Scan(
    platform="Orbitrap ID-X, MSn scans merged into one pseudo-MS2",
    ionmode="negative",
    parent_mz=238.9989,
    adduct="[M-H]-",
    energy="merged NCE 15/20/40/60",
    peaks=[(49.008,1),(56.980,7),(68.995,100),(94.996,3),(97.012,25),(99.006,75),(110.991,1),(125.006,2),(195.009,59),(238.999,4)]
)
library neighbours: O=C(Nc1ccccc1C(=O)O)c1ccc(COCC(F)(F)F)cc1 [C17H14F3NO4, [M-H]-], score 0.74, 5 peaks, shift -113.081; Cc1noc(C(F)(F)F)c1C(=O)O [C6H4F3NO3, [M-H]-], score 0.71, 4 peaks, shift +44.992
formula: C8H7F3O3S
fragments: 195.009 C7H6F3OS-; 99.006 C2H2F3O-; 97.012 C5H5S-; 68.995 CF3-
groups: carboxylic acid; thiophene; trifluoromethyl
smiles: O=C(O)c1ccc(COCC(F)(F)F)s1
